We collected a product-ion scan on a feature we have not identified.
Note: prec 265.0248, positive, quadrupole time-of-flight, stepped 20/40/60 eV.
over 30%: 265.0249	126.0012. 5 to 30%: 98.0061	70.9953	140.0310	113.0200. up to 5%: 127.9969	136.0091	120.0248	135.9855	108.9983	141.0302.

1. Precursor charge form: [M+H]+
2. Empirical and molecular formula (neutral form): C12H6F2N2OS
3. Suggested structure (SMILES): Fc1ccc(F)c(Oc2ncnc3ccsc23)c1
